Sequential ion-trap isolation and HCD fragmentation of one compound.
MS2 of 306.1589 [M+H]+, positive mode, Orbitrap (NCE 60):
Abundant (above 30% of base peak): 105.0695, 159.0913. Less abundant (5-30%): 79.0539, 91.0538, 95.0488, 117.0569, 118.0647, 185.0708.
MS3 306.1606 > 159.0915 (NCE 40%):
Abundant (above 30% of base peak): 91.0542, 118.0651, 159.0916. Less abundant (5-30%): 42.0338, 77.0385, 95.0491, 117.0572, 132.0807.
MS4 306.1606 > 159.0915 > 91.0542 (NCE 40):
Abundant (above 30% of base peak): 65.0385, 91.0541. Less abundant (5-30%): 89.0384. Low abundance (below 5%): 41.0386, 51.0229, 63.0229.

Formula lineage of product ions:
C19H20N3O+ -(C9H9NO)-> C10H11N2+ -(C3H4N2)-> C7H7+
FORMULA	C19H19N3O
SMILES	Cc1cc(C(=O)NC(C)c2ccccc2)n(-c2ccccc2)n1
